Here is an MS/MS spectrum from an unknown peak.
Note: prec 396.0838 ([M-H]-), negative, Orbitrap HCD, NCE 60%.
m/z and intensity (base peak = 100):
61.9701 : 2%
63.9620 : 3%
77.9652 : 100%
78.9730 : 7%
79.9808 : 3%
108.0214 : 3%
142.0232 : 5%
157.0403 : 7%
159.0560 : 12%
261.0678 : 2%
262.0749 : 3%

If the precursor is [M-H]-, then M = 396.0838 + 1.0073 = 397.0911 Da.
Elemental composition C17H17F2N3O4S (+0.7 ppm, RDBE 10), picked from 88 formulas within 5 ppm.
Interpreting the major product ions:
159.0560 C9H7N2O-, loss of C8H9F2NO3S
157.0403 C9H5N2O-, loss of C8H11F2NO3S
78.9730 HNO2S-, loss of C17H15F2N2O2
77.9652 NO2S-, loss of C17H16F2N2O2
63.9620 O2S-, loss of C17H16F2N3O2
Best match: COc1ccc(C(F)(F)C(=O)Nc2ccc3c(c2)N(S(N)(=O)=O)CC3)cc1 [C17H17F2N3O4S]
